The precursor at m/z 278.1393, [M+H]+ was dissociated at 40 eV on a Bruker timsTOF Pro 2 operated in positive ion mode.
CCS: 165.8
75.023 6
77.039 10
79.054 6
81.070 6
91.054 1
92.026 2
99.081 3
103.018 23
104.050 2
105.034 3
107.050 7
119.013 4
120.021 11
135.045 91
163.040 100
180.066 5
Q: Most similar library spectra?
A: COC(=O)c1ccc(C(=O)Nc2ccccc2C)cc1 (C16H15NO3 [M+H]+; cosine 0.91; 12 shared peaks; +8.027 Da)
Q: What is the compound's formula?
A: C15H19NO4
Q: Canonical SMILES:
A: COC(=O)c1cccc(C(=O)NC(C)C2CCCO2)c1
